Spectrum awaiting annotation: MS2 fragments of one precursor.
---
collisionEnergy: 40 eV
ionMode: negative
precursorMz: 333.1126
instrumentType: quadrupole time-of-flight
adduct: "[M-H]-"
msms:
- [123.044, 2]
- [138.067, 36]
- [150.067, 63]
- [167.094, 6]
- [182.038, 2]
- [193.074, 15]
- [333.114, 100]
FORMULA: C16H19ClN4O2
GROUPS: amide, benzene ring, piperidine, aryl chloride
SMILES: Cc1cc(Cl)c(C(=O)N2CCC(c3nc(=O)[nH][nH]3)CC2)cc1C
NAME: 5-[1-(2-chloro-4,5-dimethylbenzoyl)piperidin-4-yl]-2,3-dihydro-1H-1,2,4-triazol-3-one
